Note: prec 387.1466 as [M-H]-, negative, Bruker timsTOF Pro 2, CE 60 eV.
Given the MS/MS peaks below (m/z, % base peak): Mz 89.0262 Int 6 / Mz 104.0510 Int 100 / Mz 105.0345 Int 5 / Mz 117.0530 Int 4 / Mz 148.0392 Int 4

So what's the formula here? C22H20N4O3
What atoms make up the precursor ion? C22H19N4O3-
Exercise: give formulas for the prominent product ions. 148.0392 C8H6NO2-; 104.0510 C7H6N-
Substructures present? amide; benzene ring; pyrazole
Write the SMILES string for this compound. CC1CC1c1cc(NC(=O)c2cccc3c2oc(=O)n3C)n(-c2ccccc2)n1
What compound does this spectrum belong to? 3-methyl-N-[3-(2-methylcyclopropyl)-1-phenyl-1H-pyrazol-5-yl]-2-oxo-2,3-dihydro-1,3-benzoxazole-7-carboxamide
